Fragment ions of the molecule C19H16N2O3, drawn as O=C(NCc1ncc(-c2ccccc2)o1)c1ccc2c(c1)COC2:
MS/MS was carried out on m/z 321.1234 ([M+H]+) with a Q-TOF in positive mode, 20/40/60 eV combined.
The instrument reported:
77.039 2 C6H5+
91.055 57 C7H7+
103.055 19 C8H7+
105.034 2 C7H5O+
119.050 51 C8H7O+
146.061 2 C9H8NO+
147.045 100 C9H7O2+
158.060 30 C10H8NO+
321.124 14 C19H17N2O3+
